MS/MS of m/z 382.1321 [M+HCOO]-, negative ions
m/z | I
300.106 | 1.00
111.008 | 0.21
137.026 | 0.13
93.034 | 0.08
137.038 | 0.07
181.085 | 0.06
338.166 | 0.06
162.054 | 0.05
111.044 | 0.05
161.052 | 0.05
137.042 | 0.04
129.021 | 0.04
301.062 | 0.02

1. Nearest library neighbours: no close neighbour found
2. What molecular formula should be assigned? C17H20FNO5
3. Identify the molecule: (1R,2S,3R)-5-[2-(3-fluorophenyl)morpholine-4-carbonyl]cyclohex-4-ene-1,2,3-triol
4. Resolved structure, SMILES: O=C(C1=CC(O)C(O)C(O)C1)N1CCOC(c2cccc(F)c2)C1
5. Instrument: Bruker timsTOF Pro 2
6. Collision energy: 40 eV
7. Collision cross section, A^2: 185.8
